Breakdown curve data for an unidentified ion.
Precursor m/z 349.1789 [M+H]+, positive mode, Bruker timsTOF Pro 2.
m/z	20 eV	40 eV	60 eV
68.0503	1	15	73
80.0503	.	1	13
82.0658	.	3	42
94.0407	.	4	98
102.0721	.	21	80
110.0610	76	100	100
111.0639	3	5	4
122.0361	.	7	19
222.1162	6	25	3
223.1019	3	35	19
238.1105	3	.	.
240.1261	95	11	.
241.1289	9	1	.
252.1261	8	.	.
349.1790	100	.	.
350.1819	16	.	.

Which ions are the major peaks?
240.1261 C10H15FN5O+, 222.1162 C10H13FN5+, 102.0721 C5H9FN+, 82.0658 C5H8N+, 68.0503 C4H6N+
What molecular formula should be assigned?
C16H21FN6O2
Enter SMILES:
Cc1noc(C)c1CN1CC(F)CC1CNC(=O)c1nccnc1N
